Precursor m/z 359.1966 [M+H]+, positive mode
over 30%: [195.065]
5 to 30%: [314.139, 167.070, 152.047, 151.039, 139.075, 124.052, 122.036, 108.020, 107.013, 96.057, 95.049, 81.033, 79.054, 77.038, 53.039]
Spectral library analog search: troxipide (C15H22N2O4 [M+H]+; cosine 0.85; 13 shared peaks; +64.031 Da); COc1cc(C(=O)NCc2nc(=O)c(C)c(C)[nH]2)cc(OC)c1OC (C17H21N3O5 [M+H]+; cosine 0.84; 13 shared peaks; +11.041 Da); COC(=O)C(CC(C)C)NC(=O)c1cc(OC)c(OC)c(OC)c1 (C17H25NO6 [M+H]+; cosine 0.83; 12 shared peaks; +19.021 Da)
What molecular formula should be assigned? C20H26N2O4
Main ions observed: 314.139 C18H20NO4+; 195.065 C10H11O4+; 167.070 C9H11O3+; 152.047 C8H8O3+; 151.039 C8H7O3+; 79.054 C6H7+; 77.038 C6H5+; 53.039 C4H5+
Determine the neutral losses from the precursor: C2H7N (dimethylamine or ethylamine) to 314.139
Predicted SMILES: COc1cc(C(=O)NCC(c2ccccc2)N(C)C)cc(OC)c1OC
Which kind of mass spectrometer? Orbitrap ID-X, MSn scans merged into one pseudo-MS2
Which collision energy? NCE 20/30/40/60 merged
